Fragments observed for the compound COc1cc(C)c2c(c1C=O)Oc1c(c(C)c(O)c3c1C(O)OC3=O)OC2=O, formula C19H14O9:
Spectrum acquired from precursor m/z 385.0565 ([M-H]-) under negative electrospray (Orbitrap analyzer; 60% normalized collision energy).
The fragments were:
# m/z (Th),I(rel),Ion
55.018,282,
121.029,145,C7H5O2-
148.016,111,C8H4O3-
149.024,97,C8H5O3-
170.073,105,
181.065,120,
197.060,709,
198.068,237,
209.060,658,
210.068,205,
211.039,325,
225.055,896,
226.062,810,
237.055,222,C15H9O3-
239.034,399,
253.050,343,C15H9O4-
254.057,1000,C15H10O4-
265.013,401,
267.029,714,C15H7O5-
282.052,120,C16H10O5-
